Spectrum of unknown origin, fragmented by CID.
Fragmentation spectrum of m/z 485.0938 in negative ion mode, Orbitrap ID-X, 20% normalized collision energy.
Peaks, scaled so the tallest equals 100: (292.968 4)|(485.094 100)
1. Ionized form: [M-H]-
2. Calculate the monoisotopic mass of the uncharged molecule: 486.1007
3. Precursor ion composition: C20H20F3N4O3S2-
4. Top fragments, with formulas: 292.968 C9H4F3N2O2S2-
5. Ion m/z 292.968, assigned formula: C9H4F3N2O2S2-
6. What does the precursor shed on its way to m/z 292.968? C11H16N2O
7. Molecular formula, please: C20H21F3N4O3S2
8. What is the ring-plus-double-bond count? 11
9. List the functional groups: methoxy; aniline nitrogen; sulfonamide; benzene ring; piperazine; thiophene; pyrazole
10. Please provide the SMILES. COc1cccc(N2CCN(S(=O)(=O)c3cc(-c4cc(C(F)(F)F)[nH]n4)sc3C)CC2)c1
11. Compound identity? 1-(3-METHOXYPHENYL)-4-({2-METHYL-5-[5-(TRIFLUOROMETHYL)-1H-PYRAZOL-3-YL]THIOPHEN-3-YL}SULFONYL)PIPERAZINE
